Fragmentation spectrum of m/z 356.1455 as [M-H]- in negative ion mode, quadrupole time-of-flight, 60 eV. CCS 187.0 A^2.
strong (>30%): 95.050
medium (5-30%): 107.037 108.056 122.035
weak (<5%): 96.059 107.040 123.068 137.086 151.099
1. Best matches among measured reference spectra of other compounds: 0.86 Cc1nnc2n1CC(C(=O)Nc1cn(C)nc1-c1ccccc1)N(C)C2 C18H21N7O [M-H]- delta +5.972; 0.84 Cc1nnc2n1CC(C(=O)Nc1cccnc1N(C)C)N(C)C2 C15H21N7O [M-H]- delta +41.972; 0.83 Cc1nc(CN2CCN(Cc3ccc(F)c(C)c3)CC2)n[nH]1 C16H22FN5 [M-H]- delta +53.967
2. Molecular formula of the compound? C14H18F3N7O
3. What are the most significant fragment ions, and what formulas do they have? 151.099 C7H11N4-; 123.068 C5H7N4-; 122.035 C5H4N3O-; 108.056 C5H6N3-; 107.037 C4H3N4-
4. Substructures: amide; tertiary amine; pyrazole; trifluoromethyl
5. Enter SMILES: Cc1cc(NC(=O)C2Cn3c(C)nnc3CN2C)nn1CC(F)(F)F
